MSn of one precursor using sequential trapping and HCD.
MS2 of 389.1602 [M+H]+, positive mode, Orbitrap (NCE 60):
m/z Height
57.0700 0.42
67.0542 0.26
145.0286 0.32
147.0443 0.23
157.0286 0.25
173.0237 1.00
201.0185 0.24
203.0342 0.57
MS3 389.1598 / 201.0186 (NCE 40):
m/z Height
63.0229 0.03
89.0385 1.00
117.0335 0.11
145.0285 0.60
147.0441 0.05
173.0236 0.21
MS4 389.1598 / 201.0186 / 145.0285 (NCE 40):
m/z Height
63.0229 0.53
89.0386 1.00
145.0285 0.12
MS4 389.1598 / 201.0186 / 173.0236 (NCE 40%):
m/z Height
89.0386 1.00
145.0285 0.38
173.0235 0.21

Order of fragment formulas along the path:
C21H25O7+, minus C10H20O3 gives C11H5O4+, minus C2O2 gives C9H5O2+
C21H25O7+, minus C10H20O3 gives C11H5O4+, minus CO gives C10H5O3+
Chemical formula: C21H24O7
Inferred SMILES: C(Oc1c2occc2cc2ccc(=O)oc12)C(OC(=O)CC(C)C)C(C)(C)O
Compound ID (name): Heraclenol 2'-O-isovalerate
